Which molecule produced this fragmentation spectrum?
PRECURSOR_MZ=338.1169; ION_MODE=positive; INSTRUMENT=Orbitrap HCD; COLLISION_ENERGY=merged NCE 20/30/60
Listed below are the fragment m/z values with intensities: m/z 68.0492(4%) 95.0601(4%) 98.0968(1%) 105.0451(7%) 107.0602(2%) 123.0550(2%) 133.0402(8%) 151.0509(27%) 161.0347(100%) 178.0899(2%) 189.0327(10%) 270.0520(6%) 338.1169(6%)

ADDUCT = [M+H]+
FORMULA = C15H19N3O4S
SMILES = CS(=O)(=O)C1CCCN(C(=O)c2ccc3[nH]c(=O)[nH]c3c2)CC1
